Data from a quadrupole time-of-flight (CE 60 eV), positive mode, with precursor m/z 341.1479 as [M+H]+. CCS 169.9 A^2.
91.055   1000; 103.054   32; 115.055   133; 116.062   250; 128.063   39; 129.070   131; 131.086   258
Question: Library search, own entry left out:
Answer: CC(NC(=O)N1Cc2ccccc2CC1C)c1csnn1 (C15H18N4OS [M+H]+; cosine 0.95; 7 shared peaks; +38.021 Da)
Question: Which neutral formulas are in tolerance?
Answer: C12H17FN8O3 (-0.4 ppm), C13H25ClN2O6 (+1.5 ppm), C17H19F3N2O2 (+2.2 ppm); 61 CHNOPSFCl formulas within 10 ppm
Question: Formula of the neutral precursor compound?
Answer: C17H19F3N2O2
Question: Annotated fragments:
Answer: 131.086 C10H11+; 129.070 C10H9+; 128.063 C10H8+; 116.062 C9H8+; 103.054 C8H7+; 91.055 C7H7+
Question: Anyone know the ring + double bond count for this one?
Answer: 8
Question: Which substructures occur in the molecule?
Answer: amide, benzene ring, pyrrolidine, trifluoromethyl
Question: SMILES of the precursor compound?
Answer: C1(C(N)=O)CN(C(=O)C2(c3ccccc3C)CC2)CC1C(F)(F)F
